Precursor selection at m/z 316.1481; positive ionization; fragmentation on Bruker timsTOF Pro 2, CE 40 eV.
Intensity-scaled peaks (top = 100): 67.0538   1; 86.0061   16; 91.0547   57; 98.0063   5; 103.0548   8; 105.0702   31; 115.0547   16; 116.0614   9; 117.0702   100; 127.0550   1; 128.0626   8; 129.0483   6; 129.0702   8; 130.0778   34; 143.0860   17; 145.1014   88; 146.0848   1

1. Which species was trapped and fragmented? [M+H]+
2. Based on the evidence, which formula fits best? C17H21N3OS
3. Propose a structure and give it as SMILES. CC1CC1C(NC(=O)N(C)Cc1nccs1)c1ccccc1
